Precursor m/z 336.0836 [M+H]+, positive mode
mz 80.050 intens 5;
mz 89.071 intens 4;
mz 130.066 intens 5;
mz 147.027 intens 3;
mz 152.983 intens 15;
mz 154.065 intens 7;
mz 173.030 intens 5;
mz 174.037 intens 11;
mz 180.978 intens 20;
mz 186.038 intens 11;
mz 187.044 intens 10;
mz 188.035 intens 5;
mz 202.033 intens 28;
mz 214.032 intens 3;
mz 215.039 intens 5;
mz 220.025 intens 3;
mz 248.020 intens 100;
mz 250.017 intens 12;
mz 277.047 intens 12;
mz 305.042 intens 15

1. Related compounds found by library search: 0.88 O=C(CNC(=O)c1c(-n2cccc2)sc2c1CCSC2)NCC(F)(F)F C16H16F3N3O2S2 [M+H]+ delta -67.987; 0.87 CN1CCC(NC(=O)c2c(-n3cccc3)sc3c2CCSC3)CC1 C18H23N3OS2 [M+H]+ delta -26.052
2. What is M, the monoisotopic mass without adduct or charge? 335.0762
3. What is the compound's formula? C15H17N3O2S2
4. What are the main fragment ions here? 305.042 C14H13N2O2S2+, 248.020 C12H10NOS2+, 202.033 C11H8NOS+, 180.978 C8H5OS2+, 152.983 C7H5S2+
5. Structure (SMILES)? CNC(=O)CNC(=O)c1c(-n2cccc2)sc2c1CCSC2
6. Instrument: Bruker timsTOF Pro 2
7. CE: stepped 20/40/60 eV
8. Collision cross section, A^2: 177.1
